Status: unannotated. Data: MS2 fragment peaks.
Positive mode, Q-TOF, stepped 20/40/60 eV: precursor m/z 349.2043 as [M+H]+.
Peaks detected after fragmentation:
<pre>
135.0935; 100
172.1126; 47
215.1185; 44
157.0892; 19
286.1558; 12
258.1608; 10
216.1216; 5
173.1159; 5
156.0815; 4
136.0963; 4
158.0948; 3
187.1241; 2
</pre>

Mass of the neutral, [M+H]+ basis: 349.2043 - 1.0073 = 348.1970 Da
Of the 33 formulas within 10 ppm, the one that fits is C18H25FN4O2 (+2.5 ppm, RDBE 8).
Taking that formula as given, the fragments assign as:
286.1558 C16H20N3O2+, loss of C2H6FN
172.1126 C12H14N+, loss of C6H12FN3O2
135.0935 C5H12FN2O+, loss of C13H14N2O
Parts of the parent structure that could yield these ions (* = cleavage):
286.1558 *C(=O)C(C)NC(=O)NCCc1cn(C)c2cc(C)ccc12
172.1126 *CCc1cn(C)c2cc(C)ccc12
135.0935 *NC(C)C(=O)NCCF
We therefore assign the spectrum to Cc1ccc2c(CCNC(=O)NC(C)C(=O)NCCF)cn(C)c2c1, a compound of formula C18H25FN4O2.
